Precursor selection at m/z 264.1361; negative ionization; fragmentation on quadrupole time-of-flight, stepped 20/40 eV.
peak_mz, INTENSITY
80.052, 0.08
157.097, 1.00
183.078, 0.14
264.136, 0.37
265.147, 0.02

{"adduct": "[M-H]-", "formula": "C13H19N3O3", "fragments": "183.078 C8H11N2O3-; 157.097 C7H13N2O2-; 80.052 C5H6N-", "rdbe": "6", "smiles": "COCC1(C(N)=O)CCCN1C(=O)c1cc[nH]c1C"}
